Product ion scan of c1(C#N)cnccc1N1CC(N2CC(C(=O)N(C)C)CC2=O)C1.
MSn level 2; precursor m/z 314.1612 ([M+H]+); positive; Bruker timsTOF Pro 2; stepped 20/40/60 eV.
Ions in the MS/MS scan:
> 78.035		39 = C5H4N+
> 104.037		62 = C6H4N2+
> 105.045		103 = C6H5N2+
> 122.061		46 = C7H8NO+
> 130.043		42
> 131.061		64 = C8H7N2+
> 132.056		555 = C7H6N3+
> 140.071		86 = C7H10NO2+
> 154.087		54 = C8H12NO2+
> 157.064		77
> 158.072		448 = C9H8N3+
> 241.109		40 = C13H13N4O+
> 314.162		999 = C16H20N5O2+
CCS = 178.4
